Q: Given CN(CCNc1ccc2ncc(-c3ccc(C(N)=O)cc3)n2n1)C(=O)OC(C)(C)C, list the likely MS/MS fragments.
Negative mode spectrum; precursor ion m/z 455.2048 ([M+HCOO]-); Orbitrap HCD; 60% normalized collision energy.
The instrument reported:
| m/z | rel. int. |
|---|---|
| 41.998 | 723 |
| 44.998 | 999 |
| 57.034 | 416 |
| 210.066 | 194 |
| 237.077 | 378 |
| 278.104 | 140 |
